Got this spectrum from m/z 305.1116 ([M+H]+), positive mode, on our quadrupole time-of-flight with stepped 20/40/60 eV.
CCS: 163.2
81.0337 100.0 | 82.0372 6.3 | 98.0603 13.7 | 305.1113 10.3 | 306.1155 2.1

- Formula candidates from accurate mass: C13H15F3N2O3 (+2.8 ppm), C9H14F2N8S (+4.3 ppm), C14H22FO2PS (-6.2 ppm), C16H20N2S2 (-8.1 ppm), C11H23F2O3PS (-10.0 ppm); 47 CHNOPSFCl formulas within 10 ppm
- What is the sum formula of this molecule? C13H15F3N2O3
- Peak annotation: 98.0603 C5H8NO+; 81.0337 C5H5O+
- Structural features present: amide; lactam; furan; trifluoromethyl
- SMILES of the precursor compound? CN1C(=O)CCC1C(=O)N(Cc1ccco1)CC(F)(F)F
